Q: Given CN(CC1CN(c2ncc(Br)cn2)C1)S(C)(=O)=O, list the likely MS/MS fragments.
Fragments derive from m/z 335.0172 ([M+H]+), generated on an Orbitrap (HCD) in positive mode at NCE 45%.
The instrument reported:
large, 30-100% | 185.9660 / 197.9660 / 211.9818
medium, 5-30% | 44.0494 / 122.0267 / 212.9897 / 335.0174
small, 0-5% | 225.9978
